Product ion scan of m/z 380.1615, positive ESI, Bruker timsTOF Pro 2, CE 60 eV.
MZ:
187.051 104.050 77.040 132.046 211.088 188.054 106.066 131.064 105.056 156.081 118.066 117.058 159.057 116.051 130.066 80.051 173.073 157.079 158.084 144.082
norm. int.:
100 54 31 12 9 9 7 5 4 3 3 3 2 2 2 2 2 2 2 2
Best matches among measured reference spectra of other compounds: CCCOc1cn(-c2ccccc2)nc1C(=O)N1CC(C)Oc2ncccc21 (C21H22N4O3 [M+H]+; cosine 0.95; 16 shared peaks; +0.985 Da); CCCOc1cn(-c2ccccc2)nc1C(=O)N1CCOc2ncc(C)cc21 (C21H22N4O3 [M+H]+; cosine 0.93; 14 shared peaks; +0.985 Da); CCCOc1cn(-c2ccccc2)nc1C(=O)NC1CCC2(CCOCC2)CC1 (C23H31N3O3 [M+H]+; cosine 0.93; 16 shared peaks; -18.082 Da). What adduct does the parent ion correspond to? [M+H]+. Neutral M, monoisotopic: 379.1532. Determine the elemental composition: C21H21N3O4. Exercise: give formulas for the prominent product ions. 187.051 C10H7N2O2+, 104.050 C7H6N+, 77.040 C6H5+. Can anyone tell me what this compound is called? N-(2,3-dihydro-1,4-benzodioxin-6-yl)-1-phenyl-4-propoxy-1H-pyrazole-3-carboxamide. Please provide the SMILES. CCCOc1cn(-c2ccccc2)nc1C(=O)Nc1ccc2c(c1)OCCO2.
